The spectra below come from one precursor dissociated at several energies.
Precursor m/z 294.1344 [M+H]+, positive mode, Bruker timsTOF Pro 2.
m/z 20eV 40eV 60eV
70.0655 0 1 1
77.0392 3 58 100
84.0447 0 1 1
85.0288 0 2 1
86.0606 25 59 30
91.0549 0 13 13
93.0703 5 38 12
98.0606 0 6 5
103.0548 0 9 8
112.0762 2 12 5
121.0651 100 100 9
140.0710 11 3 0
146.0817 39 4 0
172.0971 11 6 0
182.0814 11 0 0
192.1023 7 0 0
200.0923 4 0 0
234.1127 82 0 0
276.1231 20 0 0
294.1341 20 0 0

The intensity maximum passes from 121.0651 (C8H9O+) at low energy to 77.0392 (C6H5+) at high energy.
Question: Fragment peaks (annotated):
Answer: 276.1231 C15H18NO4+, 234.1127 C13H16NO3+, 182.0814 C9H12NO3+, 172.0971 C8H14NO3+, 146.0817 C6H12NO3+, 140.0710 C7H10NO2+, 121.0651 C8H9O+, 112.0762 C6H10NO+
Question: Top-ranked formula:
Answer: C15H19NO5
Question: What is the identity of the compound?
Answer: 2-[4-(2-phenoxypropanoyl)morpholin-3-yl]acetic acid
Question: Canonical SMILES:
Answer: CC(Oc1ccccc1)C(=O)N1CCOCC1CC(=O)O
